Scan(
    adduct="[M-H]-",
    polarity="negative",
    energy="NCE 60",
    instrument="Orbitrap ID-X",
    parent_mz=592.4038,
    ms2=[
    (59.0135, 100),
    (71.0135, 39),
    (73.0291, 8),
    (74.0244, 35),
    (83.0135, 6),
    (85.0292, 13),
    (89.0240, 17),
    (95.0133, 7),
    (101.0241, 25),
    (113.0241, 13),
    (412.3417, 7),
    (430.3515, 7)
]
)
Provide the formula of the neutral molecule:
C30H59NO10
Annotated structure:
CC(O)C(CCCCCCCCCCCCCCCCC(O)C(C)NCC(=O)O)OC1OC(CO)C(O)C(O)C1O
